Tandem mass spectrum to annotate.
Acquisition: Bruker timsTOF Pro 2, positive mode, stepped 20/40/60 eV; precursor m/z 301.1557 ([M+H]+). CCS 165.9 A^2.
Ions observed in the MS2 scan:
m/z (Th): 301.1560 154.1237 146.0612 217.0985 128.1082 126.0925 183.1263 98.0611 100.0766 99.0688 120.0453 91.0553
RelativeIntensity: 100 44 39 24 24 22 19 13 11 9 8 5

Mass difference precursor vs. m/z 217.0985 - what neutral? C5H8O. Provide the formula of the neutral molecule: C17H20N2O3. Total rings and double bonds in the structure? 9. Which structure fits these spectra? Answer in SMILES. c1(C#N)ccccc1OC(C)C(=O)N1CCOC2CCCC21.
